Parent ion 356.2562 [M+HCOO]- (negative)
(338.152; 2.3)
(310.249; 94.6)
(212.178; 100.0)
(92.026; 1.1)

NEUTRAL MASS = 311.2573
FORMULA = C17H33N3O2
FRAGMENTS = 310.249 C17H32N3O2-, 212.178 C11H22N3O-
SMILES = CCCN1CCC(CNC(=O)CNC(=O)CC(C)(C)C)CC1
INSTRUMENT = Bruker timsTOF Pro 2
COLLISION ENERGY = 20/40/60 eV combined
CCS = 197.0
